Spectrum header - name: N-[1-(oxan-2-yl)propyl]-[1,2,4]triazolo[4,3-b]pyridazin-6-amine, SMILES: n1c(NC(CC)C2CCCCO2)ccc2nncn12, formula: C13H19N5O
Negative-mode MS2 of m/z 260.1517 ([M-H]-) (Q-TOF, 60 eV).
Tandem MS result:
-----
	91.0310,14.9
	92.0254,16.9
	107.0365,5.0
	107.0489,2.7 C7H7O-
	119.0361,100.0 C5H3N4-
	134.0476,12.1 C5H4N5-
-----
Ion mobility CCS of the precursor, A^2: 165.3
